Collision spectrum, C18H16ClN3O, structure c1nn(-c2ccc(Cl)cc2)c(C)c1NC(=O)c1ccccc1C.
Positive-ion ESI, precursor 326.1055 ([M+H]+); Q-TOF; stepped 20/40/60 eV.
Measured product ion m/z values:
{"peaks": {"91.054": [100, "C7H7+"],"119.050": [100, "C8H7O+"],"326.105": [80, "C18H17ClN3O+"],"65.038": 7}}
Collision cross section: 183.3
